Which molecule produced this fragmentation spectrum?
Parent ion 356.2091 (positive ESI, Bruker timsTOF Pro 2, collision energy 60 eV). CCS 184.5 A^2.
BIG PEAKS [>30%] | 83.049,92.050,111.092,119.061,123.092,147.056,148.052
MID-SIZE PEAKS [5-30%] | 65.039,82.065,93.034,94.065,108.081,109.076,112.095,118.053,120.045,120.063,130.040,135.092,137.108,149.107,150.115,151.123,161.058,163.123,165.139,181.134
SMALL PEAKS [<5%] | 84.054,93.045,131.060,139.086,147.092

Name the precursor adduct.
[M+H]+
Empirical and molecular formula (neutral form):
C19H25N5O2
Deduced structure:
Cc1nn(C)c(C)c1C1OCCC1CNC(=O)c1cncnc1C1CC1
